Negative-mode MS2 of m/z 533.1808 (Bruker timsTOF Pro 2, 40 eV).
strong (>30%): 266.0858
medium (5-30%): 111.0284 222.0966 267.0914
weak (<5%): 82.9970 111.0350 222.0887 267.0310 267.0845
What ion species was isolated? [2M-H]-
MolecularFormula: C13H17NO3S
Major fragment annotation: 266.0858 C13H16NO3S-, 222.0966 C12H16NOS-, 111.0284 C6H7S-, 82.9970 C4H3S-
2D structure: CCc1ccsc1C(=O)N1CCC(C(=O)O)CC1
